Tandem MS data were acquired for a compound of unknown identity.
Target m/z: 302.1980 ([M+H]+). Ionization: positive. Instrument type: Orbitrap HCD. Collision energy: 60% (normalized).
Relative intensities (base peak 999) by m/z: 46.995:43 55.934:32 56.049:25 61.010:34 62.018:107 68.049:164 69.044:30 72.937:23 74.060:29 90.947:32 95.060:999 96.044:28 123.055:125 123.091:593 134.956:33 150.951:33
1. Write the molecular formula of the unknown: C16H23N5O
2. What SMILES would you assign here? O(CC)c1ncnc2c1CN(CCc1cnn(CC)c1)CC2
